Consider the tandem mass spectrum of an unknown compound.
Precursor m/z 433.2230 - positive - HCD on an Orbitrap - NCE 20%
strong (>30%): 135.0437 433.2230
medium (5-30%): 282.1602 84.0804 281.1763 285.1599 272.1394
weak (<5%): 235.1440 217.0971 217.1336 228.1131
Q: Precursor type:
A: [M+H]+
Q: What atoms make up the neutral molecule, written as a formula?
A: C25H28N4O3
Q: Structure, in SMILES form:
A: COc1ccccc1C(=O)NC1CCN(C(=O)c2cc(-c3ccc(C)cc3C)n[nH]2)CC1
